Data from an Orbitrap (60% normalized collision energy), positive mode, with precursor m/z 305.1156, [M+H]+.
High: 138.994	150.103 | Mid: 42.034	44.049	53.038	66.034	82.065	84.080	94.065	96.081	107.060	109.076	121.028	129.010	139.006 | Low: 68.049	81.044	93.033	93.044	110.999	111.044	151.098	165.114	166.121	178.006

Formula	C15H17ClN4O
Smiles	Cc1cc(N(C)C)nc(CNC(=O)c2cccc(Cl)c2)n1
